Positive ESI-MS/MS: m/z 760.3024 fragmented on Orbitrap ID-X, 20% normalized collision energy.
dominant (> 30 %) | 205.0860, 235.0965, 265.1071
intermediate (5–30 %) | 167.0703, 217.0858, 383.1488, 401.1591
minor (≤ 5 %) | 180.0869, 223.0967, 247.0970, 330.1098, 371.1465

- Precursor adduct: [M+NH4]+
- Which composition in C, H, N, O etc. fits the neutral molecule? C34H46O18
- Annotated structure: COc1cc(C2OCC3C(c4cc(OC)c(OC5OC(CO)C(O)C(O)C5O)c(OC)c4)OCC23)cc(OC)c1OC1OC(CO)C(O)C(O)C1O
- What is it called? Liriodendrin
- Organism(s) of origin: Eleutherococcus senticosus, Viscum album and 29 more
